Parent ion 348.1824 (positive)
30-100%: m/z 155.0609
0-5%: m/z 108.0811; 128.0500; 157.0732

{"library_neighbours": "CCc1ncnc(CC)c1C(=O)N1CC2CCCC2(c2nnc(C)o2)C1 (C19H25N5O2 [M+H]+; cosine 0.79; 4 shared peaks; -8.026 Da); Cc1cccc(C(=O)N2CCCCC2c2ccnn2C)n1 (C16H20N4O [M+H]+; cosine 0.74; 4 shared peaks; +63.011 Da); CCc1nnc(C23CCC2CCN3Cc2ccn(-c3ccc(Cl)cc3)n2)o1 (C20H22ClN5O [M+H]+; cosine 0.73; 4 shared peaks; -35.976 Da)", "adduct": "[M+H]+", "candidate_formulas": "C20H21N5O (+1.5 ppm), C14H28F3NO3S (+2.7 ppm), C10H27FN5O5P (+5.0 ppm), C14H26ClN5O3 (+7.8 ppm), C20H26FNOS (+9.2 ppm); 40 CHNOPSFCl formulas within 10 ppm", "formula": "C20H21N5O", "precursor_ion": "C20H22N5O+", "fragments": "155.0609 C10H7N2+", "smiles": "Cc1nnc(C23CCCC2CN(Cc2cn4ccccc4c2C#N)C3)o1", "instrument": "Bruker timsTOF Pro 2", "collision_energy": "40 eV", "ccs": "185.7"}
